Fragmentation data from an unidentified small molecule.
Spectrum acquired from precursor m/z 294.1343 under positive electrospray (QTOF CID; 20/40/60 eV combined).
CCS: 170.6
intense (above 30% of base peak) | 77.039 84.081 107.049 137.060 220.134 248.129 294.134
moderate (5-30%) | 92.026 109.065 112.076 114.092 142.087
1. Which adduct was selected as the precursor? [M+H]+
2. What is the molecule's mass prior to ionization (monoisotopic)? 293.1263
3. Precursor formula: C15H20NO5+
4. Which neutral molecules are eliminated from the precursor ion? CH2O2 (formic acid (or H2O + CO)) to 248.129
5. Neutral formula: C15H19NO5
6. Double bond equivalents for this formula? 7
7. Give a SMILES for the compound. c1ccc(OC)cc1OCC(=O)N1CCCC1(C)C(=O)O
